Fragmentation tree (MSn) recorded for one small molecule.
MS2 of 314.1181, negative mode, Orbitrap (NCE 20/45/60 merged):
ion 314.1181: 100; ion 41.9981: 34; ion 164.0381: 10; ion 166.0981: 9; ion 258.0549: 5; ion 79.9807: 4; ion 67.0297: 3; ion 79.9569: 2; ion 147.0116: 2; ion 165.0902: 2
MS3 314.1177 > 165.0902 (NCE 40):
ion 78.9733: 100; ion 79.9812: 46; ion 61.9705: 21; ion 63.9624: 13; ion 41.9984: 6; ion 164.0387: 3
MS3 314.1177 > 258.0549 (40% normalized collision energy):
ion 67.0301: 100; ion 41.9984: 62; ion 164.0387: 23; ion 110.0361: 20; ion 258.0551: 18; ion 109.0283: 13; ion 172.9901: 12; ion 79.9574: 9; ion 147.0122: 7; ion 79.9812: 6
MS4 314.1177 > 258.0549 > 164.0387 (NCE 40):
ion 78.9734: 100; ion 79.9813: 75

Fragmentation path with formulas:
C13H20N3O4S- -(C5H9O3S)-> C8H11N3O-
C13H20N3O4S- -(C4H8)-> C9H12N3O4S- -(C4H2N2O)-> C5H10NO3S-
Adduct: [M-H]-
Formula: C13H21N3O4S
Smiles: CC(C)(C)n1cc(C(=O)NS(=O)(=O)C2CCCOC2)cn1
